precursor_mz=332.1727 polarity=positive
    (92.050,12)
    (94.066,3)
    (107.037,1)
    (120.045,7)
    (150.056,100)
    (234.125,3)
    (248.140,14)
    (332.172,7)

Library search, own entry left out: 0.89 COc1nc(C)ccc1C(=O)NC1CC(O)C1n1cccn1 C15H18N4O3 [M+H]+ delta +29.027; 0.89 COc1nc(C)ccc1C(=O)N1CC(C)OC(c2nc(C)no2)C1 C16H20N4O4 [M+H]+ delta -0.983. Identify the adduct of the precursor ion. [M+H]+. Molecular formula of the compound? C16H21N5O3. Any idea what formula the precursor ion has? C16H22N5O3+. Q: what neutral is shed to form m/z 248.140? C3H4N2O. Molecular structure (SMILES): COc1nc(C)ccc1C(=O)N1CCN(Cc2noc(C)n2)CC1. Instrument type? Bruker timsTOF Pro 2. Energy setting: stepped 20/40/60 eV. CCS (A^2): 182.3.
